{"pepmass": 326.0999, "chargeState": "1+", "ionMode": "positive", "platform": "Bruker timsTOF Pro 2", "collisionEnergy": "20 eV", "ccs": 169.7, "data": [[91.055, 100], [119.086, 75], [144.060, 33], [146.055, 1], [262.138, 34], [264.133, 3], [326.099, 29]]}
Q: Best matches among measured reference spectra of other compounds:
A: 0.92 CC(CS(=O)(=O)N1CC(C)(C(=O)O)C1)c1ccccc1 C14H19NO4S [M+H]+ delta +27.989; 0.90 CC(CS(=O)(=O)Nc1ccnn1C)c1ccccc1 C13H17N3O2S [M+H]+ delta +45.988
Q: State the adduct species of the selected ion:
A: [M+H]+
Q: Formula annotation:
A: C14H19N3O2S2
Q: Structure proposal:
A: CC(C)c1nnc(NS(=O)(=O)CC(C)c2ccccc2)s1
